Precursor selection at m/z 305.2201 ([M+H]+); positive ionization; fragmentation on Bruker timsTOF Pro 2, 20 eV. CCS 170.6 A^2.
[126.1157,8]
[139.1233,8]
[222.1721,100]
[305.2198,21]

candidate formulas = C14H24N8 (+1.4 ppm), C13H29ClN6 (-4.6 ppm), C13H28N4O4 (+5.8 ppm), C18H28N2O2 (-7.4 ppm), C11H28N8S (-9.7 ppm); 7 CHNOPSFCl formulas within 10 ppm
formula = C14H24N8
precursor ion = C14H25N8+
fragments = 222.1721 C11H20N5+, 139.1233 C8H15N2+, 126.1157 C7H14N2+
smiles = CC1CN(Cc2ncnn2C)CC(C)N1Cc1ncnn1C
